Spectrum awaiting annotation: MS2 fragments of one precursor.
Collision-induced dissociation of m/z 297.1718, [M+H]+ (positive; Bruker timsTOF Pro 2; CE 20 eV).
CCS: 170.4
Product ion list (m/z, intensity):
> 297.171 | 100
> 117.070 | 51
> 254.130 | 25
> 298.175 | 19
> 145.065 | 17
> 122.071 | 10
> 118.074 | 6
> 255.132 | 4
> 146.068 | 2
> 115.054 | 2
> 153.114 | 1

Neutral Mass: 296.1637
Precursor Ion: C17H21N4O+
Formula: C17H20N4O
Rdbe: 10
Smiles: c1(C2(C(=O)N(C)Cc3nnc4n3CCC4)CC2)ccccc1
Name: N-methyl-1-phenyl-N-({5H,6H,7H-pyrrolo[2,1-c][1,2,4]triazol-3-yl}methyl)cyclopropane-1-carboxamide
